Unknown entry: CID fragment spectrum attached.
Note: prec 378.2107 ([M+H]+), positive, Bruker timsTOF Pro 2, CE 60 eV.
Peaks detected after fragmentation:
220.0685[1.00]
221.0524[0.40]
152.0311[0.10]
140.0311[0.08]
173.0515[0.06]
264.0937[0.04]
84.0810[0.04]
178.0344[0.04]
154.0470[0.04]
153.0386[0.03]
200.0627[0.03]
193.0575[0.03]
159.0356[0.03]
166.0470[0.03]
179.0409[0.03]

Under [M+H]+, neutral M equals 378.2107 - 1.0073 = 377.2034 Da.
Formula: C19H25F2N5O, +1.9 ppm, RDBE 9 (one of 42 candidates at 10 ppm).
Key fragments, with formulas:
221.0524 C11H7F2N2O+, loss of C8H19N3
220.0685 C11H8F2N3+, loss of C8H18N2O
178.0344 C9H4F2N2+, loss of C10H22N3O
84.0810 C5H10N+, loss of C14H16F2N4O
Fragment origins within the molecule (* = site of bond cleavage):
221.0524 *C(=O)c1cc(C)n(-c2c(F)cccc2F)n1
178.0344 *c1cc(*)n(-c2c(F)cccc2F)n1
Spectrum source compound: CCN1CCN(CCNC(=O)c2cc(C)n(-c3c(F)cccc3F)n2)CC1, C19H25F2N5O.
